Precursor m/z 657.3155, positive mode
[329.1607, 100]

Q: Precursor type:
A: [2M+H]+
Q: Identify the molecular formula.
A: C17H20N4O3
Q: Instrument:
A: Bruker timsTOF Pro 2
Q: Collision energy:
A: 20 eV
Q: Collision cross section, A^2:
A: 237.1
